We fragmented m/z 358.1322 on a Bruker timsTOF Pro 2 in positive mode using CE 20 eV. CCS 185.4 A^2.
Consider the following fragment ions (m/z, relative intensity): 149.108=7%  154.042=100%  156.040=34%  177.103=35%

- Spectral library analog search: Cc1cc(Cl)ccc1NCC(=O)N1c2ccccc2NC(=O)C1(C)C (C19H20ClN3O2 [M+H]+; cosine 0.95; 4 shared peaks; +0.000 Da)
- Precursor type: [M+H]+
- Give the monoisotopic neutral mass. 357.1244
- Formula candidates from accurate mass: C19H20ClN3O2 (+1.5 ppm), C13H21F2NO8 (+3.9 ppm), C14H26ClFNO4P (-6.4 ppm); 73 CHNOPSFCl formulas within 10 ppm
- What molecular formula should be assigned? C19H20ClN3O2
- Give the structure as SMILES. C(Nc1cc(Cl)ccc1C)C(=O)N1c2ccccc2NC(=O)C1(C)C
- Name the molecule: 4-{2-[(5-chloro-2-methylphenyl)amino]acetyl}-3,3-dimethyl-1,2,3,4-tetrahydroquinoxalin-2-one
